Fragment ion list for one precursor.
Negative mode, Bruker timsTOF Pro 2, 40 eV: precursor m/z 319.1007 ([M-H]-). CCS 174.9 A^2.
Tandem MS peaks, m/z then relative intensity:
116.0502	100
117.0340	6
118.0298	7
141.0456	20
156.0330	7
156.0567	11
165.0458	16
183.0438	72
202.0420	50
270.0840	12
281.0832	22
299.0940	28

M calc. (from [M-H]-): 319.1007 + 1.0073 = 320.1080 Da
Elemental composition C18H13FN4O (+2.0 ppm, RDBE 14), picked from 60 formulas within 10 ppm.
Sub-formulas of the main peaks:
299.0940 C18H11N4O-, loss of hydrogen fluoride (FH)
281.0832 C18H9N4-, loss of FH3O
202.0420 C10H5FN3O-, loss of C8H7N
183.0438 C10H5N3O-, loss of C8H7FN
156.0567 C9H6N3-, loss of C9H6FNO
141.0456 C9H5N2-, loss of C9H7FN2O
116.0502 C8H6N-, loss of C10H6FN3O
The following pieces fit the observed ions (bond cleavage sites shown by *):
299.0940 *c1ccccc1-c1[nH]ncc1NC(=O)c1cccc(C#N)c1C
202.0420 *C(=O)Nc1cn[nH]c1-c1ccccc1F
183.0438 *C(=O)Nc1cn[nH]c1-c1ccccc1*
156.0567 *Nc1cn[nH]c1-c1ccccc1*
With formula C18H13FN4O, the structure that explains the spectrum is Cc1c(C#N)cccc1C(=O)Nc1cn[nH]c1-c1ccccc1F.
